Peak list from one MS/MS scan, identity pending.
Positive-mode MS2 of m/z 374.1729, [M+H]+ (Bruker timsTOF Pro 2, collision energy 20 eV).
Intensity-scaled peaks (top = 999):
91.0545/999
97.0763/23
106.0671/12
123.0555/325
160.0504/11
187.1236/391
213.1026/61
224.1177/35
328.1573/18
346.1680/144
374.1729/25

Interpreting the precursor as [M+H]+ gives M = 374.1729 - 1.0073, i.e. 373.1656 Da.
72 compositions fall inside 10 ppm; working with C20H19N7O (+1.4 ppm; RDBE 15).
Assigned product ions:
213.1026 C13H13N2O+, loss of C7H7N5
187.1236 C12H15N2+, loss of C8H5N5O
123.0555 C6H7N2O+, loss of C14H13N5
91.0545 C7H7+, loss of C13H13N7O; benzyl/tropylium
Spectrum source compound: Cc1nn(Cc2ccccc2)c(C)c1C(=O)Nc1cccc(-n2cnnn2)c1, C20H19N7O.
